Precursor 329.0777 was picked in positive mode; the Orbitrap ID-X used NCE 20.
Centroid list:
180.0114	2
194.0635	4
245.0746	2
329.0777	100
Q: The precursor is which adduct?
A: [M+H]+
Q: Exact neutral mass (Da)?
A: 328.0704
Q: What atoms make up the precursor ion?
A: C17H17N2OS2+
Q: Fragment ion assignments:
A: 194.0635 C10H12NOS+
Q: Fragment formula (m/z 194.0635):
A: C10H12NOS+
Q: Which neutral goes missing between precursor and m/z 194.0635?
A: C7H5NS
Q: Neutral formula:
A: C17H16N2OS2
Q: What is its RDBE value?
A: 11
Q: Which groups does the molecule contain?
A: amide; benzene ring; piperidine; thiophene; thiazole
Q: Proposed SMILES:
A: O=C(c1nc2ccccc2s1)N1CCC(c2ccsc2)CC1
